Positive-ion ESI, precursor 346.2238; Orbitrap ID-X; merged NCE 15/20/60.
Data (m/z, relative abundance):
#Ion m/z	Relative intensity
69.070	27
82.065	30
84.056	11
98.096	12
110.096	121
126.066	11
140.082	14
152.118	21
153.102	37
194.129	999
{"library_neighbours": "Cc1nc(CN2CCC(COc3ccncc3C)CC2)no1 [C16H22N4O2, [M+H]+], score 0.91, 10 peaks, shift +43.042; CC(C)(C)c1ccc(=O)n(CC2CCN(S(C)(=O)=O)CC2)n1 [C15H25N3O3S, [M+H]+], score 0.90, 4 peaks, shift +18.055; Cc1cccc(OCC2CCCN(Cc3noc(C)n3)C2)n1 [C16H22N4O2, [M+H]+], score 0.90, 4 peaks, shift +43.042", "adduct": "[M+H]+", "neutral_mass": "345.2165", "candidate_formulas": "C18H27N5O2 (+0.1 ppm), C10H29ClFN9O (-0.7 ppm), C15H31ClF3N3 (+1.9 ppm), C15H28FN5O3 (-3.2 ppm), C17H31NO6 (+4.0 ppm); 11 CHNOPSFCl formulas within 5 ppm", "formula": "C18H27N5O2", "fragments": "194.129 C10H16N3O+; 153.102 C8H13N2O+; 110.096 C7H12N+", "groups": "tertiary amine, piperidine", "smiles": "Cc1nc(CN2CCC(COc3ccc(C(C)(C)C)nn3)CC2)no1"}
